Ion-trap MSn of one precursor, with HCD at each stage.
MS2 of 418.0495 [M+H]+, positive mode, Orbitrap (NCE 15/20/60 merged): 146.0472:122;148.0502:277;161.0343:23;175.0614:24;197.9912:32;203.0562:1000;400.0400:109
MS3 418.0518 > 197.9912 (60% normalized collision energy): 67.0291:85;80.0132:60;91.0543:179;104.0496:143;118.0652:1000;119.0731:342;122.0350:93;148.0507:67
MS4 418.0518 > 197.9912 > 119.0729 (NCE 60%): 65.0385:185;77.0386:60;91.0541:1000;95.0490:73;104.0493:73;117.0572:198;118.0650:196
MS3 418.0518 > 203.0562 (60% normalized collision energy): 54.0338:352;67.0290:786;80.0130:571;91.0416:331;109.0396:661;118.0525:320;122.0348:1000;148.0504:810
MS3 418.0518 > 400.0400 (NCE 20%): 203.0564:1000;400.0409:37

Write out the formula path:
C17H17BrN5O3+ -(C9H8N4O3)-> C8H9BrN+ -(Br)-> C8H9N+
C17H17BrN5O3+ -(C8H10BrNO)-> C9H7N4O2+
C17H17BrN5O3+ -(H2O)-> C17H15BrN5O2+
Neutral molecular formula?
C17H16BrN5O3
Compound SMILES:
c1(C(O)CNC(=O)c2cnn(-c3ccc(=O)[nH]n3)c2C)cccc(Br)c1
